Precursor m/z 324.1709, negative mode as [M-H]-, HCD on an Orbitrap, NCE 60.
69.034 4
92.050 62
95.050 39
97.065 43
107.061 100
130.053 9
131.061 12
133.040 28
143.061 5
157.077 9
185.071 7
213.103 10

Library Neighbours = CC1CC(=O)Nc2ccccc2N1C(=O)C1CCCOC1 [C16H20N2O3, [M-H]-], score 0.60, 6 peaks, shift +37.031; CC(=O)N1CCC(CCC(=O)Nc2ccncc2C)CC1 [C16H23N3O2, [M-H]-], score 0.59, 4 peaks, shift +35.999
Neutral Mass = 325.1790
Candidate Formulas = C14H24ClN7 (0.0 ppm), C11H27N5O4S (-0.6 ppm), C19H23N3O2 (-2.6 ppm), C10H25FN7O2P (-3.0 ppm), C17H22F3N3 (+4.9 ppm); 14 CHNOPSFCl formulas within 5 ppm
Formula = C19H23N3O2
Smiles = Nc1ccccc1NC(=O)CCCCCC(=O)Nc1ccccc1
